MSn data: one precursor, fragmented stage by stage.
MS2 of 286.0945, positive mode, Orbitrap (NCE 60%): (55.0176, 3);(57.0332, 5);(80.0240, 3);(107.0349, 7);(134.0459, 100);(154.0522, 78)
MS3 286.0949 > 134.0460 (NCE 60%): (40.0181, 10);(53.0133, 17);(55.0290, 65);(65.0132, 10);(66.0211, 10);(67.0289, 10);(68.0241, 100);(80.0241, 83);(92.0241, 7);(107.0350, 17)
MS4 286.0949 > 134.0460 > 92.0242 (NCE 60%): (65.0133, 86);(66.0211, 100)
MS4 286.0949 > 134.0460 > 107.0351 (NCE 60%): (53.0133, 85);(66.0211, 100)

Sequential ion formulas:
C10H13FN5O4+ -(C5H9FO4)-> C5H4N5+ -(CH2N2)-> C4H2N3+
C10H13FN5O4+ -(C5H9FO4)-> C5H4N5+ -(CHN)-> C4H3N4+
Question: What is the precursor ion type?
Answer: [M+H]+
Question: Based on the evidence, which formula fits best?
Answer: C10H12FN5O4
Question: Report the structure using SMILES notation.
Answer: OC1C(CO)OC(n2cnc3c(N)nc(F)nc32)C1O
Question: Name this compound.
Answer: Fludarabine
